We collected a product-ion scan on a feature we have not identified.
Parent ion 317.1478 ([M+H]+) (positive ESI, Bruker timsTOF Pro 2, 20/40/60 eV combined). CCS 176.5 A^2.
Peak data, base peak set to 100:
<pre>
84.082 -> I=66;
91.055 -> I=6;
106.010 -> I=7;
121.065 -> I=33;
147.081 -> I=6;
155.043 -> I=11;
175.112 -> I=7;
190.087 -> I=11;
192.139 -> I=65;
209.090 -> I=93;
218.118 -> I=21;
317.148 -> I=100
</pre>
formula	C15H19F3N2O2
groups	methoxy, urea, benzene ring, piperidine, trifluoromethyl
smiles	COc1ccc(C2CCN(C(=O)NCC(F)(F)F)CC2)cc1
